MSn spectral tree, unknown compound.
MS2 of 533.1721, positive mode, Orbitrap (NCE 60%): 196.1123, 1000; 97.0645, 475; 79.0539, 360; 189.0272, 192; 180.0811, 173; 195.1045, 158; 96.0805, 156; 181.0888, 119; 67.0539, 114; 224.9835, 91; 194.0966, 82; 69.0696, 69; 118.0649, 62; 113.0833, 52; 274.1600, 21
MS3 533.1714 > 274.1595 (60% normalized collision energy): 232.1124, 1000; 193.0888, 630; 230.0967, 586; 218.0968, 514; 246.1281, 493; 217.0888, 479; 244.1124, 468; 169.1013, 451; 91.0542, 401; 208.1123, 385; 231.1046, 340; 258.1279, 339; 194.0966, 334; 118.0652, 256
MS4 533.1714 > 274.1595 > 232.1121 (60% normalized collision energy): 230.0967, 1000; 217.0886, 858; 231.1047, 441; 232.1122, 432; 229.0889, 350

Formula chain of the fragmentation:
C27H28F3N2O4S+ -(C7H8F3NO4S)-> C20H20N+ -(C3H6)-> C17H14N+
{"adduct": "[M+H]+", "formula": "C27H27F3N2O4S", "name": "SMAP-2", "smiles": "O=S(=O)(NC1CCCC(N2c3ccccc3CCc3ccccc32)C1O)c1ccc(OC(F)(F)F)cc1"}
